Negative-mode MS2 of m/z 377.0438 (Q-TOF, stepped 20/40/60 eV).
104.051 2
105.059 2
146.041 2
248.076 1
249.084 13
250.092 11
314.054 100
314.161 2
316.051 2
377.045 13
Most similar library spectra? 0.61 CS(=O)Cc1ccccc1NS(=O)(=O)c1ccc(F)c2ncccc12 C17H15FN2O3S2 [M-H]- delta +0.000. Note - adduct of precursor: [M-H]-. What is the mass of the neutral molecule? 378.0508. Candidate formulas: C17H15FN2O3S2 (+0.7 ppm), C14H20Cl2N4S2 (+1.1 ppm), C11H16FN6O2PS2 (+3.4 ppm), C15H12FN4O5P (-4.9 ppm), C15H14F3O6P (+8.1 ppm); 192 CHNOPSFCl formulas within 10 ppm. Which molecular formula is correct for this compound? C17H15FN2O3S2. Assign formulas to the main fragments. 314.054 C16H11FN2O2S-. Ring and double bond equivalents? 11. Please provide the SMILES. c1ccc(CS(C)=O)cc1NS(=O)(=O)c1ccc(F)c2ncccc12. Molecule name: 8-fluoro-N-[3-(methanesulfinylmethyl)phenyl]quinoline-5-sulfonamide.
